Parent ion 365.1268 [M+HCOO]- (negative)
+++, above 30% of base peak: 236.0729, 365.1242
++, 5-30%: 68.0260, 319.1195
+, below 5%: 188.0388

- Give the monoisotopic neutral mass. 320.1285
- Which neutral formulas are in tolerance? C15H17FN4O3 (+0.4 ppm), C12H22Cl2N6 (+0.9 ppm), C17H20O6 (+8.1 ppm); 50 CHNOPSFCl formulas within 10 ppm
- Deduce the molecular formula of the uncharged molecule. C15H17FN4O3
- Which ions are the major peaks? 319.1195 C15H16FN4O3-, 236.0729 C12H11FNO3-, 68.0260 C2H2N3-
- Neutral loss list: CH2O2 (formic acid from the adduct) to 319.1195
- Present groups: amide; alcohol; methoxy; benzene ring; pyrrolidine; aryl fluoride
- Candidate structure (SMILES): N1(C(=O)c2ccc(F)c(OC)c2)CCC(O)(Cn2ccnn2)C1
- Instrument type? Bruker timsTOF Pro 2
- CE: 20 eV
- CCS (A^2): 179.8
